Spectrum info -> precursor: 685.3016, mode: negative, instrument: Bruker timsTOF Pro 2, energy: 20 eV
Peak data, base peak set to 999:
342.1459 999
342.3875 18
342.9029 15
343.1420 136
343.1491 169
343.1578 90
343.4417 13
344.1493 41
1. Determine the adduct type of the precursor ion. [2M-H]-
2. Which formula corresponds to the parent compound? C18H21N3O4
3. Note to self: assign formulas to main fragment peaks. 342.1459 C18H20N3O4-
